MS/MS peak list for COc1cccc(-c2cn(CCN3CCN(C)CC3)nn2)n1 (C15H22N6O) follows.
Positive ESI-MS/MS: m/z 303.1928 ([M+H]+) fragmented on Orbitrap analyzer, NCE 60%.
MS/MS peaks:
m/z 143.0601 <2>, 127.1226 <52> = C7H15N2+, 112.0991 <8> = C6H12N2+, 98.0835 <21> = C5H10N2+, 97.0756 <7> = C5H9N2+, 84.0804 <92> = C5H10N+, 82.0648 <3> = C5H8N+, 72.0804 <3> = C4H10N+, 70.0648 <100> = C4H8N+, 58.0649 <46> = C3H8N+, 56.0492 <19> = C3H6N+, 42.0337 <21> = C2H4N+.
